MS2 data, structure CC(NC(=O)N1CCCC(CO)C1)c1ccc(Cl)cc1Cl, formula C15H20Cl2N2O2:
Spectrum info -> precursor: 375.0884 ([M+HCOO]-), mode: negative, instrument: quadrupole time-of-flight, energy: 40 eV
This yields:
<peaks>
122.061 (43.4) [C7H8NO-]
144.962 (100.0) [C6H3Cl2-]
178.008 (90.9) [C9H5ClNO-]
183.114 (86.7) [C9H15N2O2-]
198.960 (38.2) [C8H3Cl2NO-]
213.982 (35.9) [C9H6Cl2NO-]
</peaks>
